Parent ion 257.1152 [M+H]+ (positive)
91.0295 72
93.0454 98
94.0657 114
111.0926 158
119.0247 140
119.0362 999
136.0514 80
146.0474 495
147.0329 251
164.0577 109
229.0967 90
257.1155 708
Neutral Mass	256.1073
Formula	C12H12N6O
Smiles	N#CC1CCC(NC(=O)c2ccc3[nH]nnc3n2)C1
Name	rac-N-[(1R,3S)-3-cyanocyclopentyl]-1H-[1,2,3]triazolo[4,5-b]pyridine-5-carboxamide
Instrument	Bruker timsTOF Pro 2
Collision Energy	20/40/60 eV combined
Ccs	159.8
